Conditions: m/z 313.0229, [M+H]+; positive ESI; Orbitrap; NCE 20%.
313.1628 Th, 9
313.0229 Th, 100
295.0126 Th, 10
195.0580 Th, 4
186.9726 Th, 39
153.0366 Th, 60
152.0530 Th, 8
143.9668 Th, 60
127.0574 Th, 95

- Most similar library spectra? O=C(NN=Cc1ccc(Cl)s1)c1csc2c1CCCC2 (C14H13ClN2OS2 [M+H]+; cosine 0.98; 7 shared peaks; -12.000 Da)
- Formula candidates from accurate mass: C13H13ClN2OS2 (-0.5 ppm), C12H5N6O3P (-1.4 ppm), C15H8ClF3O2 (-2.8 ppm); 49 CHNOPSFCl formulas within 5 ppm
- Which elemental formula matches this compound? C13H13ClN2OS2
- Peak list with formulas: 153.0366 C8H9OS+, 143.9668 C5H3ClNS+, 127.0574 C7H11S+
- Ring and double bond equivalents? 8
- Annotation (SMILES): CCc1c(C(=O)NN=Cc2ccc(Cl)s2)csc1C
